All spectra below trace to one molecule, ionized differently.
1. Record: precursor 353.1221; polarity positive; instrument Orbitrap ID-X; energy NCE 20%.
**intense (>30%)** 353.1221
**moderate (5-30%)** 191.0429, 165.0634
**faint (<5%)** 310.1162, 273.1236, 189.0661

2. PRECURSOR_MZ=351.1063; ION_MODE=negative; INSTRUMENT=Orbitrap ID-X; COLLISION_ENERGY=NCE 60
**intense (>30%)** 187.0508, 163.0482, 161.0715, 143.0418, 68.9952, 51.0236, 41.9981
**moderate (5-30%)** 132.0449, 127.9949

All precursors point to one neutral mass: 352.1148 from 353.1221 as [M+H]+, 352.1136 from 351.1063 as [M-H]-.
Candidate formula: C16H15F3N4O2. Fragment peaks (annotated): from the [M-H]- precursor, 187.0508 C10H7N2O2-; 163.0482 C6H6F3N2-; 161.0715 C9H9N2O-; 68.9952 CF3-; 41.9981 CNO-. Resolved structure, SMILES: Cc1nn(CC(F)(F)F)cc1C(=O)Nc1ccc2c(c1)C(=O)NCC2.
